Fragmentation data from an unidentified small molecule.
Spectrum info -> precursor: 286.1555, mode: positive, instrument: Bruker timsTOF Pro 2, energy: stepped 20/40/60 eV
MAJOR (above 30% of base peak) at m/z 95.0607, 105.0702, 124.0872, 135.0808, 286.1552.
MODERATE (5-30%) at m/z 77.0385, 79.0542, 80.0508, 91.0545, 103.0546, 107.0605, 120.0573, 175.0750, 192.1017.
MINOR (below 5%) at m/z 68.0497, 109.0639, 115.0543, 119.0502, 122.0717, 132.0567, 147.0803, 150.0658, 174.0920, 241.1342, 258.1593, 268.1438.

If [M+H]+ is correct, the neutral compound is 286.1555 - 1.0073 = 285.1482 Da.
Of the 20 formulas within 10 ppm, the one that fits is C16H19N3O2 (+1.7 ppm, RDBE 9).
Going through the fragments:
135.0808 C9H11O+, loss of C7H9N3O
124.0872 C6H10N3+, loss of C10H10O2
105.0702 C8H9+, loss of C8H11N3O2
103.0546 C8H7+, loss of C8H13N3O2
95.0607 C5H7N2+, loss of C11H13NO2
79.0542 C6H7+, loss of C10H13N3O2
77.0385 C6H5+, loss of C10H15N3O2; phenyl
Suggested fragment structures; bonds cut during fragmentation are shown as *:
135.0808 *C(C)c1cccc(OC)c1
124.0872 *N1CCc2[nH]ncc2C1
105.0702 *c1cccc(C(*)C)c1
103.0546 *c1cccc(C(*)C)c1
Our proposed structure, COc1cccc(C(C)C(=O)N2CCc3[nH]ncc3C2)c1, matches the formula C16H19N3O2.
